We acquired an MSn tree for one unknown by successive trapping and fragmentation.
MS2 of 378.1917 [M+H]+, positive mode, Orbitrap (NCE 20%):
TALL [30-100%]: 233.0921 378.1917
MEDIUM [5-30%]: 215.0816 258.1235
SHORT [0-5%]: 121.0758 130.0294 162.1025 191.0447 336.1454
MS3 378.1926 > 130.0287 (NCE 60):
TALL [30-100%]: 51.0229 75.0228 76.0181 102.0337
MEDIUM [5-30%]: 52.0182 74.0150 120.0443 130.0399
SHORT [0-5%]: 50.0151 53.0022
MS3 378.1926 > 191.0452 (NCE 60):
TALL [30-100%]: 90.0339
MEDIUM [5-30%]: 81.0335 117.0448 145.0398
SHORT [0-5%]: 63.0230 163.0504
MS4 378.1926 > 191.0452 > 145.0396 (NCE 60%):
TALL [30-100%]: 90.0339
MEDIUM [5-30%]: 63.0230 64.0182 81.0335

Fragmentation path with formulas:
C21H24N5O2+ -(C13H20N4O)-> C8H4NO+
1. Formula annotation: C21H23N5O2
2. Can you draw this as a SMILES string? N1(C(=O)c2nn(C(C)C)c(=O)c3ccccc23)CCN(c2ccccn2)CC1
